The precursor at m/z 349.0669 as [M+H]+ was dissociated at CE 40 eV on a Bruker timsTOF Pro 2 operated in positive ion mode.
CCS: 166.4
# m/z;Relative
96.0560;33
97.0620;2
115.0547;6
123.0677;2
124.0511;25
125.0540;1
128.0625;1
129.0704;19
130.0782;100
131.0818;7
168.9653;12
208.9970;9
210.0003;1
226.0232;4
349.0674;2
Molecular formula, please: C15H17BrN4O
Q: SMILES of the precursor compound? Cc1n[nH]c(CC(=O)N2CC(Cc3ccc(Br)cc3)C2)n1
